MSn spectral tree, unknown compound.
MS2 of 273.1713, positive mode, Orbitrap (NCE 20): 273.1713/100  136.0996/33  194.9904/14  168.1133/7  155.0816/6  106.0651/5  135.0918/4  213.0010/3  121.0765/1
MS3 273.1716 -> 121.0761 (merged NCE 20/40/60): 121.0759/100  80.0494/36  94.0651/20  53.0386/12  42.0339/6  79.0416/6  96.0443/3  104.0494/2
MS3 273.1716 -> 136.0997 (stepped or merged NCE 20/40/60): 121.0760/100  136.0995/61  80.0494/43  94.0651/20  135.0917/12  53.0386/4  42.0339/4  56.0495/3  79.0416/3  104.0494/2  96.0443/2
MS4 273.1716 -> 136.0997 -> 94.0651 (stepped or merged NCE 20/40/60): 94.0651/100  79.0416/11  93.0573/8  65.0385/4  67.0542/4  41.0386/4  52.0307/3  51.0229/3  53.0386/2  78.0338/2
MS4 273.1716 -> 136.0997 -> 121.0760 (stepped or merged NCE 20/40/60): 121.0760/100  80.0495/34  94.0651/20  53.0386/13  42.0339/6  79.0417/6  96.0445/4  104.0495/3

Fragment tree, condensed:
C15H21N4O+ -(C8H12N2O)-> C7H9N2+
C15H21N4O+ -(C7H9N2O)-> C8H12N2+ -(C2H4N)-> C6H8N+
C15H21N4O+ -(C7H9N2O)-> C8H12N2+ -(CH3)-> C7H9N2+
Which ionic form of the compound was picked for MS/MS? [M+H]+. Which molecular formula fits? C15H20N4O. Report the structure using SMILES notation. CC(c1ccncc1)N(C)C(=O)c1ccn(C(C)C)n1. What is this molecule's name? N-methyl-1-(propan-2-yl)-N-[1-(pyridin-4-yl)ethyl]-1H-pyrazole-3-carboxamide.
